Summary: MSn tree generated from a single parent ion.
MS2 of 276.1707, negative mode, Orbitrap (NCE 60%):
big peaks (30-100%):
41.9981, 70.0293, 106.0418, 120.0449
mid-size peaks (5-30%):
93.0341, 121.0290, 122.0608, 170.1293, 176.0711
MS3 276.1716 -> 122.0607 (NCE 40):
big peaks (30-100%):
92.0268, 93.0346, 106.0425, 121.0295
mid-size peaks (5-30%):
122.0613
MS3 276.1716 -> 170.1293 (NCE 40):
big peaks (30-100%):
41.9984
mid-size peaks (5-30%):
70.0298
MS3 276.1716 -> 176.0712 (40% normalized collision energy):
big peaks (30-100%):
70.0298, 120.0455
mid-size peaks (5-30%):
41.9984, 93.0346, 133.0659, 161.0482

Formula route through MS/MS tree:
C15H22N3O2- -(C8H14N2O)-> C7H8NO-
C15H22N3O2- -(C7H6O)-> C8H16N3O-
C15H22N3O2- -(C5H12N2)-> C10H10NO2-
Precursor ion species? [M-H]-
What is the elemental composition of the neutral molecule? C15H23N3O2
Translate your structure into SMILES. c1ccc(CNC(=O)C(C)N2CCN(C)CC2)cc1O
